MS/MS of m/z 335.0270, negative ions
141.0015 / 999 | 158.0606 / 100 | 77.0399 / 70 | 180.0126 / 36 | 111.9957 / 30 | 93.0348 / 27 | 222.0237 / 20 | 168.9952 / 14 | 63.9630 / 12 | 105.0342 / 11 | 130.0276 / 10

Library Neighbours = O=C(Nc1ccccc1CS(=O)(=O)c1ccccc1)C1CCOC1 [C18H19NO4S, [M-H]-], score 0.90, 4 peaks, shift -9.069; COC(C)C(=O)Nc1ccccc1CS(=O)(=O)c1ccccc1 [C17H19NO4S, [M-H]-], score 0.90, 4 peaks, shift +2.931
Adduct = [M-H]-
Neutral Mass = 336.0335
Formula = C15H13ClN2O3S
Fragments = 180.0126 C8H6NO2S-, 158.0606 C10H8NO-, 141.0015 C6H5O2S-, 111.9957 C5H3ClN-, 77.0399 C6H5-
Smiles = N(C(=O)c1ccncc1Cl)C1CCS(=O)(=O)c2ccccc21
Instrument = Bruker timsTOF Pro 2
Collision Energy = 40 eV
Ccs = 173.0
